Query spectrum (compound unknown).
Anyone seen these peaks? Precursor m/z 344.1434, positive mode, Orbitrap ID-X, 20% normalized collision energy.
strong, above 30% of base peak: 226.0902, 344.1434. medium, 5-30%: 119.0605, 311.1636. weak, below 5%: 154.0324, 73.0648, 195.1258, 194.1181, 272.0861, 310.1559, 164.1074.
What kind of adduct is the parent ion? [M+H]+
Q: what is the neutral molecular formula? C18H21N3O2S
What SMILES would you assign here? c1cccc2[nH]c(SCc3nccc(OCCCOC)c3C)nc12
